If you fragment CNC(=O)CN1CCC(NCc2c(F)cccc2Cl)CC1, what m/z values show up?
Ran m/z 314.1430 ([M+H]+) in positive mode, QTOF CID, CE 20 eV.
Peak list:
(96.081,26), (101.071,12), (124.076,3), (155.118,100), (255.107,3), (314.143,83)
